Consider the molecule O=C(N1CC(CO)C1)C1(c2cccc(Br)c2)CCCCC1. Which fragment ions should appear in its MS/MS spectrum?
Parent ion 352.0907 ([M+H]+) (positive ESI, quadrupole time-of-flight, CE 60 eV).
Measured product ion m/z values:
168.9651 | 100 "C7H6Br+"
90.0464 | 8 "C7H6+"
116.0624 | 8
89.0396 | 6 "C7H5+"
81.0707 | 5 "C6H9+"
129.0707 | 4
154.9483 | 3 "C6H4Br+"
104.0620 | 2
182.9442 | 2
Collision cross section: 250.6
